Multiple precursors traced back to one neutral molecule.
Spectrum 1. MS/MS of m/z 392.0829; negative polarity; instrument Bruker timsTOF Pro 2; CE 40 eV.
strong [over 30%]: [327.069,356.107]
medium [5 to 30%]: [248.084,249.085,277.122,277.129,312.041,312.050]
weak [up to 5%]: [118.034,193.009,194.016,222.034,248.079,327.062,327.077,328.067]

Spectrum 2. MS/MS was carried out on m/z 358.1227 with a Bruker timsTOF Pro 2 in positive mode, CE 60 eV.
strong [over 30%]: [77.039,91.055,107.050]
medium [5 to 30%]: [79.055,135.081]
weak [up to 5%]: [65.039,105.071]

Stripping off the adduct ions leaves 357.1135 from 392.0829 as [M+Cl]-, 357.1154 from 358.1227 as [M+H]+.
1. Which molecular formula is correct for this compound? C18H19N3O3S
2. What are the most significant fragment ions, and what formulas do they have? from the [M+Cl]- precursor, 356.107 C18H18N3O3S-, 277.122 C17H15N3O-, 222.034 C9H8N3O2S-
3. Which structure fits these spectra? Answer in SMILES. CCOc1cccc(CNc2ncnc3ccc(S(C)(=O)=O)cc23)c1
4. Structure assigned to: N-[(3-ethoxyphenyl)methyl]-6-methanesulfonylquinazolin-4-amine
